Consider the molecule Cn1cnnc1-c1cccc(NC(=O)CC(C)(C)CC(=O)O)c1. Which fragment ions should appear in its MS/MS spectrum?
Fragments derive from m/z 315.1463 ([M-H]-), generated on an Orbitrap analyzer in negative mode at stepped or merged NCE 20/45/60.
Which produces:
big peaks (over 30%) at m/z 173.0825 [C9H9N4-],271.1556 [C15H19N4O-],315.1461 [C16H19N4O3-].
mid-size peaks (5 to 30%) at m/z 97.0652 [C6H9O-],158.0591 [C8H6N4-],171.0669 [C9H7N4-].
small peaks (up to 5%) at m/z 117.0454,141.0552 [C7H9O3-].
